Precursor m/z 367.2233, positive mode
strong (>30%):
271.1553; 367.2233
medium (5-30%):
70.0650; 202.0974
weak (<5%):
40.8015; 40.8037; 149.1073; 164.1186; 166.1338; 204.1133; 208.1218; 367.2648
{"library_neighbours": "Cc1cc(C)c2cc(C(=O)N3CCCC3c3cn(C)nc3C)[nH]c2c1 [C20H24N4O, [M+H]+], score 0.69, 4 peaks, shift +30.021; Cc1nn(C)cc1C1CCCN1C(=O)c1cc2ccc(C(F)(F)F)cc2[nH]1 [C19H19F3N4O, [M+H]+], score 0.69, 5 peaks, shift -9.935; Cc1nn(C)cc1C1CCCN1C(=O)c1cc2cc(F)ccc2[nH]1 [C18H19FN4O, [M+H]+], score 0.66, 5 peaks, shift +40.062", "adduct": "[M+H]+", "formula": "C20H26N6O", "diagnostic_ions": "70.0650 = pyrrolinium (proline/pyrrolidine immonium)", "groups": "amide; pyrrolidine; pyrazole; pyrimidine", "smiles": "Cc1nc2ccnn2c(C)c1CCC(=O)N1CCCC1c1c(C)n[nH]c1C", "instrument": "Orbitrap ID-X", "collision_energy": "NCE 20%"}
